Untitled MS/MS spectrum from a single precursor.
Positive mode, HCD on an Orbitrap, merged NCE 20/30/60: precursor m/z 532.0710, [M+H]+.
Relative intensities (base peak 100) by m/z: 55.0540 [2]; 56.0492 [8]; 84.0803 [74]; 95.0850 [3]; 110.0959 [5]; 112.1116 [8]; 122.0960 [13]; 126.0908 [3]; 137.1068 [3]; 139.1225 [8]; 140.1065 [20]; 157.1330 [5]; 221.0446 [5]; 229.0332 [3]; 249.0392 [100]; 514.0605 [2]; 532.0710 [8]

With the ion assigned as [M+H]+, the free molecule has mass 532.0710 - 1.0073 = 531.0637.
Elemental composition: C21H21F3IN3O2, +1.3 ppm, RDBE 11.
Fragment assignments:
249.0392 C13H6F3NO+, loss of C8H16IN2O
140.1065 C8H14NO+, loss of C13H8F3IN2O
139.1225 C8H15N2+, loss of C13H7F3INO2
122.0960 C8H12N+, loss of C13H10F3IN2O2
112.1116 C7H14N+, loss of C14H8F3IN2O2
84.0803 C5H10N+, loss of C16H12F3IN2O2; tetrahydropyridinium (piperidine type)
56.0492 C3H6N+, loss of C18H16F3IN2O2
Structural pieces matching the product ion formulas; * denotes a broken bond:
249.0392 *C(=O)c1ccc(F)c(F)c1Nc1ccc(*)cc1F
140.1065 *CC(O)(C*)C1CCCCN1
139.1225 *N1CC(*)(C2CCCCN2)C1
84.0803 *C1CCCCN1
This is Cobimetinib (C21H21F3IN3O2): O=C(c1ccc(F)c(F)c1Nc1ccc(I)cc1F)N1CC(O)(C2CCCCN2)C1
